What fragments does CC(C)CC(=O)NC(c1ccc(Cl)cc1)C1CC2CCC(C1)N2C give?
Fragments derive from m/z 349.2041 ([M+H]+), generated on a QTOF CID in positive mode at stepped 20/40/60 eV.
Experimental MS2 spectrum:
349.2054 100 C20H30ClN2O+
248.1206 90 C15H19ClN+
191.0622 3
175.0313 3
163.0312 3 C10H8Cl+
151.0314 3 C9H8Cl+
149.0156 3 C9H6Cl+
125.0157 41 C7H6Cl+
123.1047 3 C8H13N+
108.0815 3 C7H10N+
96.0817 4 C6H10N+
82.0659 6 C5H8N+
